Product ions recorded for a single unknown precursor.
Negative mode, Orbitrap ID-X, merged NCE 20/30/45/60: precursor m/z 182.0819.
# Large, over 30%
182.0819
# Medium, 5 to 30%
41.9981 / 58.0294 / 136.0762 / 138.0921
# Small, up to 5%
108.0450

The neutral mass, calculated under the [M-H]- assumption, is 182.0819 + 1.0073 = 183.0892 Da.
With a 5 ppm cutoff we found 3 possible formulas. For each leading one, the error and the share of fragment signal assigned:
C7H15F2NS -0.8 ppm, 0%
C9H13NO3 -2.0 ppm, 100%
C4H14ClN5O +2.7 ppm, 18%
m/z 138.0921 fits C9H13NO3 (as C8H12NO-) and rules out C4H14ClN5O.
Final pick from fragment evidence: C9H13NO3, at -2.0 ppm, RDBE 4.
Peak-by-peak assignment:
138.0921 C8H12NO-, loss of carbon dioxide (CO2)
136.0762 C8H10NO-, loss of formic acid (or H2O + CO) (CH2O2)
108.0450 C6H6NO-, loss of C3H6O2
58.0294 C2H4NO-, loss of C7H8O2
41.9981 CNO-, loss of C8H12O2; cyanate
Annotated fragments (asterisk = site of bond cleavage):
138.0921 *C1CCC2CC(=O)NC2C1
136.0762 *C1CCC2CC(=O)NC2C1
58.0294 *CC(=O)N*
Structure: O=C1CC2CCC(C(=O)O)CC2N1 (C9H13NO3).
